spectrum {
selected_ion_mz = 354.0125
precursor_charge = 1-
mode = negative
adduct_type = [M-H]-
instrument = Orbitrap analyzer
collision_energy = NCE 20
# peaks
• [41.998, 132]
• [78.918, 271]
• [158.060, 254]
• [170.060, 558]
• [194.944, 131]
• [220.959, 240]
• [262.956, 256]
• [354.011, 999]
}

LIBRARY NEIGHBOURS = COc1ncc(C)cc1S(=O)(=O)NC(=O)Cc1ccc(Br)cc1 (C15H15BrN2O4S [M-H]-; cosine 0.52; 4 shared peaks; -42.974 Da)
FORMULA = C18H14BrNO2
FRAGMENTS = 262.956 C11H6BrNO2-; 170.060 C11H8NO-; 78.918 Br-
SMILES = c1cccc(CNC(=O)C2=Cc3cc(Br)ccc3OC=C2)c1
